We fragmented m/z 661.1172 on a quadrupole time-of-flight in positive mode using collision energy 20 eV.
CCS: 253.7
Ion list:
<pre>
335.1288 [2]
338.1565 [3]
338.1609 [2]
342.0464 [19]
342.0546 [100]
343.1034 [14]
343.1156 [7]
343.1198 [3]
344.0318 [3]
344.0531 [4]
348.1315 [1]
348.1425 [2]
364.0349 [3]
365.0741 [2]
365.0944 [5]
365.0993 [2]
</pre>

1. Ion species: [2M+Na]+
2. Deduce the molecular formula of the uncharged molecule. C14H13N3O4S
